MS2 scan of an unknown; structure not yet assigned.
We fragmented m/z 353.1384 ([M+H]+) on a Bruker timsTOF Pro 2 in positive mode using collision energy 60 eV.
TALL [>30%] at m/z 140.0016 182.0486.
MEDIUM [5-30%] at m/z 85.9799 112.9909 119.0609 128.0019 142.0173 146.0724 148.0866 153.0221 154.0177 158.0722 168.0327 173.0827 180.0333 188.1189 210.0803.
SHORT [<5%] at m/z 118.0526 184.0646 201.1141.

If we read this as [M+H]+, the neutral should be 353.1384 - 1.0073 = 352.1311 Da.
At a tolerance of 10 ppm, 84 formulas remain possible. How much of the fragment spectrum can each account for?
C11H18F2N6O5 +1.3 ppm, 100%
C14H20N6O3S -1.8 ppm, 100%
C16H21ClN4O3 +2.6 ppm, 100%
C15H21N4O4P +3.1 ppm, 100%
Explained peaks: C16H21ClN4O3 ties C11H18F2N6O5. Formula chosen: C16H21ClN4O3 (+2.6 ppm, RDBE 8).
Fragment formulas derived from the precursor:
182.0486 C8H9ClN3+, loss of C8H13NO3
180.0333 C8H7ClN3+, loss of C8H15NO3
154.0177 C6H5ClN3+, loss of C10H17NO3
142.0173 C5H5ClN3+, loss of C11H17NO3
140.0016 C5H3ClN3+, loss of C11H19NO3
128.0019 C4H3ClN3+, loss of C12H19NO3
112.9909 C4H2ClN2+, loss of C12H20N2O3
Q: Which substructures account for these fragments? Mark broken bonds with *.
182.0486 *c1nc(N2CCCC2)ncc1Cl
180.0333 *c1nc(N2CCCC2)ncc1Cl
112.9909 *c1ncc(Cl)c(*)n1
Everything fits CC(CN(C(=O)c1nc(N2CCCC2)ncc1Cl)C1CC1)C(=O)O, a C16H21ClN4O3 molecule.
